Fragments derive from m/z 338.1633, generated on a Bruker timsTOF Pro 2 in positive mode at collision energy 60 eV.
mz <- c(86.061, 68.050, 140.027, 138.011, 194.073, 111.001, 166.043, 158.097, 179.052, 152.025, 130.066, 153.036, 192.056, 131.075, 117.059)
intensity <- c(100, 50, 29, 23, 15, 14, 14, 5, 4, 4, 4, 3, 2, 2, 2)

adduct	[M+H]+
formula	C17H24ClN3O2
smiles	CN(C(=O)C1CC(O)CN1)C1CCN(c2ccc(Cl)cc2)CC1
